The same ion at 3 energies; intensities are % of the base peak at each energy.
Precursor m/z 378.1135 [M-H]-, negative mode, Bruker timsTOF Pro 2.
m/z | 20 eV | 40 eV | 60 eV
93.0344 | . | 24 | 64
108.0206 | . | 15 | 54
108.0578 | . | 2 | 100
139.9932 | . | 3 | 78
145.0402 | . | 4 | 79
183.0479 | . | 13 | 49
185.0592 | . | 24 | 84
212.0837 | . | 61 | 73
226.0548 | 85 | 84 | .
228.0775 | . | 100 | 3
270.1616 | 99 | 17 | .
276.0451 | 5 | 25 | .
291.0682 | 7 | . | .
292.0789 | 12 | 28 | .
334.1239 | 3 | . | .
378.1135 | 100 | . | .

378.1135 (C17H20N3O5S-) rules the low-energy spectrum, and 108.0578 (C5H6N3-) rules the high-energy one.
- Fragment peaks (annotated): 292.0789 C13H14N3O3S-, 276.0451 C12H10N3O3S-, 228.0775 C12H10N3O2-, 226.0548 C10H12NO3S-, 212.0837 C12H10N3O-, 183.0479 C9H11O2S-, 108.0578 C5H6N3-, 108.0206 C4H2N3O-
- What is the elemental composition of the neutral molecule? C17H21N3O5S
- Deduced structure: CC(C)S(=O)(=O)c1ccc(C(=O)Nc2ccn(C(C)(C)C(=O)O)n2)cc1
